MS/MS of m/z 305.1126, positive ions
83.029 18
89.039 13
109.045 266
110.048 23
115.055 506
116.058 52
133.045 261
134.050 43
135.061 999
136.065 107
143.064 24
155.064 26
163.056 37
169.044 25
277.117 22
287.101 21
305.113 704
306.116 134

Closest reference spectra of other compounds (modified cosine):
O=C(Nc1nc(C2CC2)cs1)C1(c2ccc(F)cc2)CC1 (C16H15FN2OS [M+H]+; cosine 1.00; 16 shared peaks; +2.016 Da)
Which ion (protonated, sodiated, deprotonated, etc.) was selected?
[M+H]+
Neutral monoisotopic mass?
304.1046
Possible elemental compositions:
C16H17FN2OS (+2.5 ppm), C15H22ClFOS (-3.5 ppm), C8H21FN4O3S2 (+4.6 ppm), C11H12N8O3 (+6.9 ppm), C18H18ClFO (+7.6 ppm); 49 CHNOPSFCl formulas within 10 ppm
Assigned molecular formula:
C16H17FN2OS
Going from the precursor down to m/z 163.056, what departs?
C6H10N2S
Deduced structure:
CC(C)c1csc(NC(=O)C2(c3ccc(F)cc3)CC2)n1
Which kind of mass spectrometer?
Bruker timsTOF Pro 2
CE:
stepped 20/40/60 eV
CCS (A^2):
171.5
